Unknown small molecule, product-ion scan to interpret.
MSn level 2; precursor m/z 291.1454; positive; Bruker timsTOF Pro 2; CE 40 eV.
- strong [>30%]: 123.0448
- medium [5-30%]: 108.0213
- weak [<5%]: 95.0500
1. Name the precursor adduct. [M+H]+
2. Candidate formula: C14H18N4O3
3. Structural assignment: CCc1occc1C(=O)N1CCOC(Cn2ccnn2)C1
4. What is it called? 4-(2-ethylfuran-3-carbonyl)-2-[(1H-1,2,3-triazol-1-yl)methyl]morpholine
